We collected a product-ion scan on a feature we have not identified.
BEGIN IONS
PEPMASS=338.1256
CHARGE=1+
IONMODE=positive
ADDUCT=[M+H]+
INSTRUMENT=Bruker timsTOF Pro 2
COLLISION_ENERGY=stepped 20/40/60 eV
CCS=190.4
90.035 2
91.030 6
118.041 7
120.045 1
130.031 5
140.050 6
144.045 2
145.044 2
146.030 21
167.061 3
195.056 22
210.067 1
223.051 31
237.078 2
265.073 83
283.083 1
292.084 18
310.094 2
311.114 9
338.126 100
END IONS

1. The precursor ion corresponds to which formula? C17H16N5O3+
2. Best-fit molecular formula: C17H15N5O3
3. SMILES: O=C(Nc1ccccc1C(=O)OCC)c1ccnc(-n2cncn2)c1
